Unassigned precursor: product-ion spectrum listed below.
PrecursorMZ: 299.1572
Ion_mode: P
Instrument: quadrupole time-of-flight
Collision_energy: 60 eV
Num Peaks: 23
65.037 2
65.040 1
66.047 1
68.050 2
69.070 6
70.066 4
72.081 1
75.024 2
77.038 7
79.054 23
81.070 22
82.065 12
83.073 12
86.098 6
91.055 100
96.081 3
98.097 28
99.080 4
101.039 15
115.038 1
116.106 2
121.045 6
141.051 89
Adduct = [M+H]+
Formula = C15H20F2N2O2
Smiles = CC1(C)OCCC1NC(=O)NCc1ccc(C(F)F)cc1
